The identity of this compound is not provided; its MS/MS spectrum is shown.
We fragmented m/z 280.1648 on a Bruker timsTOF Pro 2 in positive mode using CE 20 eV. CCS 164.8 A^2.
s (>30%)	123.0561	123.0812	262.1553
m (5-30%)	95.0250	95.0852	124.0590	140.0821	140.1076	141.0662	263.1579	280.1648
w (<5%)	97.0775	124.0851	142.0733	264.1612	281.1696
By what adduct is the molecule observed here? [M+H]+
Product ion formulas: 262.1553 C14H20N3O2+; 140.1076 C8H14NO+; 140.0821 C6H10N3O+; 123.0812 C8H11O+; 123.0561 C6H7N2O+
Deduce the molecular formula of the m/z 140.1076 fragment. C8H14NO+
What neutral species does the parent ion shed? H2O (water) to 262.1553
Composition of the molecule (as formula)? C14H21N3O3
Molecular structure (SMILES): CCn1cc(C(=O)NC2CCCCCC2C(=O)O)cn1
